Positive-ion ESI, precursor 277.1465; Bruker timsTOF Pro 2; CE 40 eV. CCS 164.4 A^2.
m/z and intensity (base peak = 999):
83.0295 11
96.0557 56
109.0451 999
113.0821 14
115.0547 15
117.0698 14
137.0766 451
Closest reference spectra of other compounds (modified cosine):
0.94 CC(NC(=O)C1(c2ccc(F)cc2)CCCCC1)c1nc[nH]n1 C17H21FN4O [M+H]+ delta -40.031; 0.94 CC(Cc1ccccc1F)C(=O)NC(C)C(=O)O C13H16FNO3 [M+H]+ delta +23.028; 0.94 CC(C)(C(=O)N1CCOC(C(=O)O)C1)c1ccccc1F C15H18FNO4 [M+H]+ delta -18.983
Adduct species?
[M+H]+
Best-fit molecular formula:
C14H17FN4O
Annotate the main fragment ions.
137.0766 C9H10F+, 109.0451 C7H6F+, 96.0557 C4H6N3+
Candidate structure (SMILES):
Cc1nc(CNC(=O)C(C)(C)c2ccccc2F)n[nH]1
